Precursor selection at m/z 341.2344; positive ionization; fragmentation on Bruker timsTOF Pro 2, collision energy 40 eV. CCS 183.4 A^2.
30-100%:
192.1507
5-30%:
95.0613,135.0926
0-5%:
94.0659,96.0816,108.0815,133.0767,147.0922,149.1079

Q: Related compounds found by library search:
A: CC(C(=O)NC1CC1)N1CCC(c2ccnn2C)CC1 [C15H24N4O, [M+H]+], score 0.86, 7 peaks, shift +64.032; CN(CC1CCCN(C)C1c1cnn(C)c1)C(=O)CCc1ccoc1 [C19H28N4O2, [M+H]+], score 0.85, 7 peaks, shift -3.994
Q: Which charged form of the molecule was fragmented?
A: [M+H]+
Q: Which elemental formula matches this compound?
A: C20H28N4O
Q: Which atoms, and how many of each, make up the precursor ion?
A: C20H29N4O+
Q: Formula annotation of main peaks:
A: 192.1507 C11H18N3+, 149.1079 C9H13N2+, 135.0926 C8H11N2+, 95.0613 C5H7N2+
Q: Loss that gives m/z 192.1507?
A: C9H11NO
Q: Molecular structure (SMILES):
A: Cc1ccc(C)c(NC(=O)C(C)N2CCC(Cc3cnn(C)c3)C2)c1
